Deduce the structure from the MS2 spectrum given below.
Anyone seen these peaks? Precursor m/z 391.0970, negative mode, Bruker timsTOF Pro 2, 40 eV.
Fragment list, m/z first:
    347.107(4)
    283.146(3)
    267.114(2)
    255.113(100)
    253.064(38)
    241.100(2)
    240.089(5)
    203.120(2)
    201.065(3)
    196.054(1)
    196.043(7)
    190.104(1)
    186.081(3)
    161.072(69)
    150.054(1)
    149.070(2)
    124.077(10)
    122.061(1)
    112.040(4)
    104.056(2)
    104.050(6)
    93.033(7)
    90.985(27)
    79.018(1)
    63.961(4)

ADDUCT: [M-H]-
NEUTRAL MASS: 392.1042
PRECURSOR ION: C18H19N2O6S-
FORMULA: C18H20N2O6S
RDBE: 10
GROUPS: carboxylic acid, amide, aniline nitrogen, sulfonamide, benzene ring, furan
SMILES: Cc1oc(CN(C)C(=O)c2ccc(N3CCCS3(=O)=O)cc2)cc1C(=O)O
